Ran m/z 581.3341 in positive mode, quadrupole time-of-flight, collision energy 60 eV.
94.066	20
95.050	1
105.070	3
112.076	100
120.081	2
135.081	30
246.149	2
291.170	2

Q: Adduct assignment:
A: [2M+H]+
Q: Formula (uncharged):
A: C16H22N2O3
Q: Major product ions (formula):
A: 135.081 C9H11O+, 112.076 C6H10NO+, 94.066 C6H8N+
Q: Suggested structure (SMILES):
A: COCc1ccc(CNC(=O)C2CC3OCCC3N2)cc1
Q: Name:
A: rac-(3aR,5R,6aR)-N-{[4-(methoxymethyl)phenyl]methyl}-hexahydro-2H-furo[3,2-b]pyrrole-5-carboxamide
